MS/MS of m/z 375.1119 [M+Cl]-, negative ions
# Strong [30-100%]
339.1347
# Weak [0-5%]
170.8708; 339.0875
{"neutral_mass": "340.1423", "formula": "C19H20N2O4", "smiles": "Cc1cc(=O)oc(C)c1C(=O)Nc1ccccc1C(=O)N1CCCC1", "instrument": "Orbitrap ID-X", "collision_energy": "20% (normalized)"}
